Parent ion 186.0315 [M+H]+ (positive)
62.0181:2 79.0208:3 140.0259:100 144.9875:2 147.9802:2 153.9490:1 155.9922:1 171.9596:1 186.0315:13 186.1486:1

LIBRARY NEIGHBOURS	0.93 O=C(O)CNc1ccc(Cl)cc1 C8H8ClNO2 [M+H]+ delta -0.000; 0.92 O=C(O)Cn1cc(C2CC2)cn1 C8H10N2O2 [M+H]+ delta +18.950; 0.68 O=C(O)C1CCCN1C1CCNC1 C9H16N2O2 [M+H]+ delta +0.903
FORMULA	C8H8ClNO2
FRAGMENTS	140.0259 C7H7ClN+
SMILES	O=C(O)CNc1ccccc1Cl
INSTRUMENT	Orbitrap ID-X
COLLISION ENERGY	NCE 15/20 merged
